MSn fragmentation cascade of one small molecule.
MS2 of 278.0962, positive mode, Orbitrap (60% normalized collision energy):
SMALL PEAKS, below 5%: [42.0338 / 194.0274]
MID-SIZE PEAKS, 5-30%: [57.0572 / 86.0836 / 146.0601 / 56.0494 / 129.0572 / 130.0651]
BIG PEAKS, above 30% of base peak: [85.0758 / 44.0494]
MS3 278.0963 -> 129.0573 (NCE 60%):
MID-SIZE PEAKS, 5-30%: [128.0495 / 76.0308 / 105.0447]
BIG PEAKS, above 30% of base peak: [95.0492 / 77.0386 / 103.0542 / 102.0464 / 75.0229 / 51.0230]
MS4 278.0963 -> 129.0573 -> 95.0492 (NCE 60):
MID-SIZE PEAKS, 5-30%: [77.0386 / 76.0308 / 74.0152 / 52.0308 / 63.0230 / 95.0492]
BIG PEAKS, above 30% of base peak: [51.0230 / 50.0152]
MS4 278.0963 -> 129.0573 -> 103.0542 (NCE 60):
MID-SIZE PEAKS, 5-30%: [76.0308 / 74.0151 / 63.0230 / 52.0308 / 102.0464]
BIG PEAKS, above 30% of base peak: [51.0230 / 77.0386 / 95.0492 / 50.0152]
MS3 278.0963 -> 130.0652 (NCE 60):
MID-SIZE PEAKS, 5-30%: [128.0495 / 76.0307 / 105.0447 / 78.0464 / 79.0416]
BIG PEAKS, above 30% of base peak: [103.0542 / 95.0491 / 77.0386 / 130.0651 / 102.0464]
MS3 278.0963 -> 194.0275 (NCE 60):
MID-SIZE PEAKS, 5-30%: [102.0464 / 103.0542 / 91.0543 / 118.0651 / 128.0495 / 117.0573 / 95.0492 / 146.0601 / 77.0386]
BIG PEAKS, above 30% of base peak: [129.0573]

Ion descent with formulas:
C13H16N3O2S+ -(C4H9N2O2S)-> C9H7N+ -(CN)-> C8H7+
C13H16N3O2S+ -(C4H8N2O2S)-> C9H8N+
C13H16N3O2S+ -(C4H8N2)-> C9H8NO2S+
Ion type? [M+H]+
Formula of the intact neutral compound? C13H15N3O2S
Predicted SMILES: O=S(=O)(c1cccc2cnccc12)N1CCNCC1
Title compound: C-1
